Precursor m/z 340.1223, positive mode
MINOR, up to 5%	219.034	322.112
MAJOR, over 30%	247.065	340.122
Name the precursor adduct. [M+H]+. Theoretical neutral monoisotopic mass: 339.1154. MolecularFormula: C17H17N5OS. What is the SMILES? CCn1c(SCC(=O)Nc2ccccc2)nnc1-c1cccnc1. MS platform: Orbitrap ID-X. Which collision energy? NCE 20.
